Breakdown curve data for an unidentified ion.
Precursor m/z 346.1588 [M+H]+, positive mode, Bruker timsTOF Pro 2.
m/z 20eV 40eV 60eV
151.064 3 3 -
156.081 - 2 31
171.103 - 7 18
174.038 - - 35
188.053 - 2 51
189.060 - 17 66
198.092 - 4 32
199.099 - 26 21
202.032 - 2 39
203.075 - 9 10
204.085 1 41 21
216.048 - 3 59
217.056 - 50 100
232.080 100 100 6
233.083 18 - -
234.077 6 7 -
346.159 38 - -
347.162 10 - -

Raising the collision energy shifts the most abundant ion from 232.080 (C13H14NOS+) to 217.056 (C12H11NOS+).
Fragments	232.080 C13H14NOS+, 217.056 C12H11NOS+, 216.048 C12H10NOS+, 204.085 C12H14NS+, 203.075 C12H13NS+, 202.032 C11H8NOS+, 189.060 C11H11NS+, 188.053 C11H10NS+
Formula	C18H23N3O2S
Smiles	Cc1sc(-n2c(C)ccc2C)c(C(=O)N2CCNC(=O)CC2)c1C
